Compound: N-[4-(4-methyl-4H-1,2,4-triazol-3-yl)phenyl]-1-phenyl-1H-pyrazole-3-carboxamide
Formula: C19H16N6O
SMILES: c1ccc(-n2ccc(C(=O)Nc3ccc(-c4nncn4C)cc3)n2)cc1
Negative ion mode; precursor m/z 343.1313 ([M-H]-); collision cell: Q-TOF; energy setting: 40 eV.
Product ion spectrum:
92.051 <37%>
116.050 <6%>
143.061 <100%>
